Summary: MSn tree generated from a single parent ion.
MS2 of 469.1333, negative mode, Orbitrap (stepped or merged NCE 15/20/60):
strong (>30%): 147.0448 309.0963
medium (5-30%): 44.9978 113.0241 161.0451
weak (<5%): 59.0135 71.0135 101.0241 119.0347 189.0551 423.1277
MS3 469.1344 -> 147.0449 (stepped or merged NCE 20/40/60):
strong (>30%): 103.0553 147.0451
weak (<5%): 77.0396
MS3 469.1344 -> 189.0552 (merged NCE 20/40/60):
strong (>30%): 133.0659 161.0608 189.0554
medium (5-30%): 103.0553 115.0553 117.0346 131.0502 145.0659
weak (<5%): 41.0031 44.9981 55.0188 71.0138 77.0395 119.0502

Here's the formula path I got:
C21H25O12- -(C12H18O10)-> C9H7O2-
C21H25O12- -(C10H16O9)-> C11H9O3-
ADDUCT	[M+HCOO]-
FORMULA	C20H24O10
CLASS	Saccharolipids
SMILES	C=C(C(=O)OCC1OC(OC(=O)C=Cc2ccccc2)C(O)C(O)C1O)C(O)CO
